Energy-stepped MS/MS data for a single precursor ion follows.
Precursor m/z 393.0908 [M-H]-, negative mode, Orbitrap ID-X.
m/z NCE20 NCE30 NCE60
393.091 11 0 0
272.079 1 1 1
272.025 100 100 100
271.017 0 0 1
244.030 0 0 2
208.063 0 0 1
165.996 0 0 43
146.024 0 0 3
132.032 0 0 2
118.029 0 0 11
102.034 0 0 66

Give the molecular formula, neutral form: C21H18N2O4S. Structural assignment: COc1ccc(CN(C2=NS(=O)(=O)c3ccccc32)c2ccc(O)cc2)cc1.
